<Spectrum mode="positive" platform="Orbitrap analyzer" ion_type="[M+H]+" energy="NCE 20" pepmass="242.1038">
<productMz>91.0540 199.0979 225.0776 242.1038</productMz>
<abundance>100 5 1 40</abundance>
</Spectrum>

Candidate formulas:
C12H11N5O (+0.7 ppm), C12H19NS2 (+2.6 ppm), C9H12FN5O2 (-4.1 ppm); 5 CHNOPSFCl formulas within 5 ppm
Elemental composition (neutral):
C12H11N5O
What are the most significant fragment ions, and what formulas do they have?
199.0979 C11H11N4+, 91.0540 C7H7+
Connectivity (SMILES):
Nc1nc(OCc2ccccc2)c2[nH]cnc2n1
What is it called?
o6-benzylguanine
